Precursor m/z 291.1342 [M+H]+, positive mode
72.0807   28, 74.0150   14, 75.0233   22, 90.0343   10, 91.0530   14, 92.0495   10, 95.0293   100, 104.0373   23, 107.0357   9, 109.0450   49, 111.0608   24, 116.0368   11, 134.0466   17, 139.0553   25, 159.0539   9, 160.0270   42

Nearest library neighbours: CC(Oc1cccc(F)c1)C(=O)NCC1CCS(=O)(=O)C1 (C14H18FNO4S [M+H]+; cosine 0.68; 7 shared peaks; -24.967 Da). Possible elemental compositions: C15H24ClFS (-0.7 ppm), C15H18N2O4 (+0.9 ppm), C18H17F3 (-4.5 ppm); 28 CHNOPSFCl formulas within 10 ppm. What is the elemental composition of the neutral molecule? C15H18N2O4. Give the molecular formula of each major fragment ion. 160.0270 C8H4N2O2+, 104.0373 C6H4N2+, 91.0530 C7H7+, 75.0233 C6H3+, 72.0807 C4H10N+. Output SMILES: COc1ccc(C#N)cc1NC(=O)CC(C)(C)CC(=O)O. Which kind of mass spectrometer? Bruker timsTOF Pro 2. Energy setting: 60 eV. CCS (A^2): 172.8.
